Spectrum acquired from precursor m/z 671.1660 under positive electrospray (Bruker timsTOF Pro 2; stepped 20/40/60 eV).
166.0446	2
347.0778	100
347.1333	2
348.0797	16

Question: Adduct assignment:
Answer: [2M+Na]+
Question: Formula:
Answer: C15H17ClN2O4
